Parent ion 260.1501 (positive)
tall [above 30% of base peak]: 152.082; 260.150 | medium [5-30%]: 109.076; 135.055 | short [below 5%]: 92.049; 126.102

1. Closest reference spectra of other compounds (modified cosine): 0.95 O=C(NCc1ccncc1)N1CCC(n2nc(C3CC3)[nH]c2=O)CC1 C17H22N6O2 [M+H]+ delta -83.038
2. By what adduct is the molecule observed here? [M+H]+
3. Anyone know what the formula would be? C13H17N5O
4. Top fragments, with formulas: 152.082 C7H10N3O+, 135.055 C7H7N2O+, 109.076 C6H9N2+
5. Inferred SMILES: Cc1nn(C)c(C)c1NC(=O)NCc1cccnc1
6. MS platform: Orbitrap ID-X
7. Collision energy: NCE 20
